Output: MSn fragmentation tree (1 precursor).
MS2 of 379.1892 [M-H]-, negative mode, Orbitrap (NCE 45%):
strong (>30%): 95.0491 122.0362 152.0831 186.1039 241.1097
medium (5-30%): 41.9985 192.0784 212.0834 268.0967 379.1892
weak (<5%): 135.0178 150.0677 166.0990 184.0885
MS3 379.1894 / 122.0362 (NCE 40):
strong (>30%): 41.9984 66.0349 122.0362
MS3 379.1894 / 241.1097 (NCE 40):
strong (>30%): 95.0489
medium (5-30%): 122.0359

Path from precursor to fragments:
C20H23N6O2-, minus C15H19N3O gives C5H4N3O-
1. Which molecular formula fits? C20H24N6O2
2. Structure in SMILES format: Cc1cc(NC(=O)Cn2nc3n(c2=O)CCCCC3)n(Cc2ccccc2)n1
